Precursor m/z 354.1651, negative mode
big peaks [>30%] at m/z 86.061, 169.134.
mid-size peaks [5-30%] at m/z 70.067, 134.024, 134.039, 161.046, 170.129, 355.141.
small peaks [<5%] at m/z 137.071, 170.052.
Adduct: [M+HCOO]-
Formula: C13H22F3N3O2
Precursor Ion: C14H23F3N3O4-
Name: 4-(2-methylpropanoyl)-N-(1,1,1-trifluoropropan-2-yl)-1,4-diazepane-1-carboxamide
Smiles: CC(C)C(=O)N1CCCN(C(=O)NC(C)C(F)(F)F)CC1
Instrument: Bruker timsTOF Pro 2
Collision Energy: 40 eV
Ccs: 176.3
